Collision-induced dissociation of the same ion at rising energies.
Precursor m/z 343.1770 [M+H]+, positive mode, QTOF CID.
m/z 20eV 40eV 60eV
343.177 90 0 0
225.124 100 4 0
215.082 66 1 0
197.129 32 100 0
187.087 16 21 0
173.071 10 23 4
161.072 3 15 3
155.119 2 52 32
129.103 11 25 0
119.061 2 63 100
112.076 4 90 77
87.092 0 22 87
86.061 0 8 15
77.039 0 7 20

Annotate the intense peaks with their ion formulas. 215.082 C12H11N2O2+; 197.129 C10H17N2O2+; 187.087 C11H11N2O+; 173.071 C10H9N2O+; 161.072 C9H9N2O+; 155.119 C8H15N2O+; 129.103 C6H13N2O+; 119.061 C7H7N2+
Composition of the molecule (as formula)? C18H22N4O3
Compound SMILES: CC(=O)N1CCN(C(=O)CCCc2nc(-c3ccccc3)no2)CC1
